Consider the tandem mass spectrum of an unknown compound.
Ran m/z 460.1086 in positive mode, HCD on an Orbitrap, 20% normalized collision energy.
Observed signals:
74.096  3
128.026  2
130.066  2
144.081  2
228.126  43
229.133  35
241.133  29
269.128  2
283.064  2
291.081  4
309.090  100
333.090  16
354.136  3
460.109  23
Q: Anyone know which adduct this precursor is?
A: [M+H]+
Q: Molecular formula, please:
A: C22H22ClN3O4S
Q: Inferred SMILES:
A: O=C(CS(=O)(=O)c1cn(CC(=O)N2CCCC2)c2ccccc12)Nc1cccc(Cl)c1
